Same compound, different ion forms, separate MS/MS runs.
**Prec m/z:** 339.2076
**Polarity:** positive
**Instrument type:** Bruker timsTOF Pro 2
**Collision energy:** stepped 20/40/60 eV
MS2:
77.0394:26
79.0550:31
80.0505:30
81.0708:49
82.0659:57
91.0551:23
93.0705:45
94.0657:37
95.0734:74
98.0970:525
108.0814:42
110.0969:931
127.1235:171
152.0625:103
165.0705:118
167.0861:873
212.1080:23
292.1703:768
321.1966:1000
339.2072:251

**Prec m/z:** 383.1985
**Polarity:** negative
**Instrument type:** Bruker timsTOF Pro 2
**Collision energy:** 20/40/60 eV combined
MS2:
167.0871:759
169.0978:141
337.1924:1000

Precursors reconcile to 338.2003 from 339.2076 as [M+H]+, 338.2003 from 383.1985 as [M+HCOO]-.
Question: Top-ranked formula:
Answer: C21H26N2O2
Question: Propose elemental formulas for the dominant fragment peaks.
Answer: from the [M+HCOO]- precursor, 337.1924 C21H25N2O2-, 169.0978 C8H13N2O2-, 167.0871 C13H11-
Question: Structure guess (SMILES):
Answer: CC(NC(=O)Cc1ccc(-c2ccccc2)cc1)C1(O)CCNCC1
